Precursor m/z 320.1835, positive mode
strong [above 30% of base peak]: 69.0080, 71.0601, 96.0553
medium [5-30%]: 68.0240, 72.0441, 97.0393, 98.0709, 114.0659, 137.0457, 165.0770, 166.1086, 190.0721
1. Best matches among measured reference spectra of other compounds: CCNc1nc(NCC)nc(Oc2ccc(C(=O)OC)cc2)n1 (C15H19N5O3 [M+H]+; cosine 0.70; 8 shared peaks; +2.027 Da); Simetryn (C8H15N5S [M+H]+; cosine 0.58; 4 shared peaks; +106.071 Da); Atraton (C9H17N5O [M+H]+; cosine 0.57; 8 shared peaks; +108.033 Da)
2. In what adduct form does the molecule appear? [M+H]+
3. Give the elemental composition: C14H21N7O2
4. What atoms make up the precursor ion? C14H22N7O2+
5. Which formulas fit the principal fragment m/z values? 166.1086 C7H12N5+, 165.0770 C7H9N4O+, 97.0393 C4H5N2O+
6. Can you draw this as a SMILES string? CCCOc1ccc(Oc2nc(NCC)nc(N(C)C)n2)nn1
7. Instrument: Orbitrap ID-X
8. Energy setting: NCE 60%
